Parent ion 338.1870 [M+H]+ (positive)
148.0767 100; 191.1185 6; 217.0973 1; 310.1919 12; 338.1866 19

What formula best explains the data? C20H23N3O2
Fragmentation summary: 310.1919 C19H24N3O+, 191.1185 C11H15N2O+, 148.0767 C9H10NO+
From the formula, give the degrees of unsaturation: 11
Substructures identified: amide; lactam; aniline nitrogen; benzene ring; piperazine
Name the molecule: 4-[4-(dimethylamino)benzoyl]-3-(2-methylphenyl)piperazin-2-one
Structure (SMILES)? Cc1ccccc1C1C(=O)NCCN1C(=O)c1ccc(N(C)C)cc1
Which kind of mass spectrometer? Bruker timsTOF Pro 2
Energy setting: 20 eV
CCS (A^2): 182.5
